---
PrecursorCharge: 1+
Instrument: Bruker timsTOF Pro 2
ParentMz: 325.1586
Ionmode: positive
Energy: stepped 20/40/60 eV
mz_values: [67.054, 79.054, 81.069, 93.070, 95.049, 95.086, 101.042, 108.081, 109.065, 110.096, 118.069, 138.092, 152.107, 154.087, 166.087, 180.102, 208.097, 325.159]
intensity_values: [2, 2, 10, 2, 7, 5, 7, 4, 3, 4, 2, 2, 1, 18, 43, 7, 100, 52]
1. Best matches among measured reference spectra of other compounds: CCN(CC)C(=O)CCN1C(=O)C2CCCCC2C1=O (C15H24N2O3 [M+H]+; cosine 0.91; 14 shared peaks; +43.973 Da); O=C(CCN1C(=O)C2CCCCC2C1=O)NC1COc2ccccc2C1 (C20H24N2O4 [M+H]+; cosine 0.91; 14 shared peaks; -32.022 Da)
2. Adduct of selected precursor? [M+H]+
3. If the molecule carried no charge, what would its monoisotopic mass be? 324.1508
4. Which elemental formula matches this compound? C16H24N2O3S
5. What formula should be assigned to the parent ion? C16H25N2O3S+
6. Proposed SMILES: O=C(CCN1C(=O)C2CCCCC2C1=O)NC1CCSCC1
